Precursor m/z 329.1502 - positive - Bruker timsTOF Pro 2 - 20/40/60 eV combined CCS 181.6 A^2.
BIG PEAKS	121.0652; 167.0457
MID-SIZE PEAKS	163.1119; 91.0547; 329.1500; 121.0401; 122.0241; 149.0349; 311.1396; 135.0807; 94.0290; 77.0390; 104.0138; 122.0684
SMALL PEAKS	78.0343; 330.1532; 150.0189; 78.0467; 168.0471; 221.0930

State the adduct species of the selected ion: [M+H]+
What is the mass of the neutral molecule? 328.1423
Possible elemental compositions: C13H23F3N2O2S (-0.9 ppm), C18H20N2O4 (+1.9 ppm), C15H30ClFS2 (-9.8 ppm); 50 CHNOPSFCl formulas within 10 ppm
What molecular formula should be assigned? C18H20N2O4
What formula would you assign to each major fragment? 167.0457 C7H7N2O3+; 163.1119 C11H15O+; 122.0241 C6H4NO2+; 121.0401 C6H5N2O+; 91.0547 C7H7+
How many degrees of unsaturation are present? 10
Structure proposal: COc1cccc(C(C)(C)CNC(=O)c2cccc(C(=O)O)n2)c1
